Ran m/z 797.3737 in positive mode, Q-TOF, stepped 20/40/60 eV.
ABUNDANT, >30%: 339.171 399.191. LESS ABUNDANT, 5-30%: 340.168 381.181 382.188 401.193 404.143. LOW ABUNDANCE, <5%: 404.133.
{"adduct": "[2M+H]+", "formula": "C22H26N2O5", "groups": "carboxylic acid, amide, benzene ring, pyrrolidine", "smiles": "CCc1ccc(-c2cc(C(=O)N3CC4(CCOCC4)CC3CC(=O)O)no2)cc1", "name": "2-{2-[5-(4-ethylphenyl)-1,2-oxazole-3-carbonyl]-8-oxa-2-azaspiro[4.5]decan-3-yl}acetic acid"}
